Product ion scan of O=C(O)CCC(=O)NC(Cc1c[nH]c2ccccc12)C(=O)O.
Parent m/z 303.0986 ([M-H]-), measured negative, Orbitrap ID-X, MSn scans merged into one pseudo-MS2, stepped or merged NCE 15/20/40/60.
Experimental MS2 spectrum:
INTENSE: 74.024,98.024,116.050,142.066,195.092,197.107,203.081,223.087,241.097,285.086
MODERATE: 41.998,72.045,112.040,159.092,186.055,303.097
